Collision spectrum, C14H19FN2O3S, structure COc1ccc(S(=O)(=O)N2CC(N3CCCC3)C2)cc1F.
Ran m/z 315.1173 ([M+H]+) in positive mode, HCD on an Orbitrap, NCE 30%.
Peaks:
strong (over 30%) | 84.081, 98.096, 110.096, 189.002, 315.117
medium (5 to 30%) | 125.107
weak (up to 5%) | 97.088, 141.035, 153.046, 244.044
